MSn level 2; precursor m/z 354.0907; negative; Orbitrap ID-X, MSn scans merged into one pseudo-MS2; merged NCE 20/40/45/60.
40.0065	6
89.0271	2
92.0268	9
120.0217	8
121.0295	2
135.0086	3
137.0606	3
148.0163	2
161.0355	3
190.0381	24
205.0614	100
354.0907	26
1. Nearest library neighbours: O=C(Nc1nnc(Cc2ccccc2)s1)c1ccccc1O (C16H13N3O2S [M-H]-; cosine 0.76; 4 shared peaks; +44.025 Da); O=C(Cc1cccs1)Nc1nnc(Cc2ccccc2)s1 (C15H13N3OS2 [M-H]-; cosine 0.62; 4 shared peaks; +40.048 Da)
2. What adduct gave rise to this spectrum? [M-H]-
3. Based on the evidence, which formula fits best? C18H17N3O3S
4. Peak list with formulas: 137.0606 C8H9O2-, 120.0217 C7H4O2-, 92.0268 C6H4O-
5. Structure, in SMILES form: C(=O)(Nc1nnc(-c2ccccc2C)s1)c1c(OC)cccc1OC
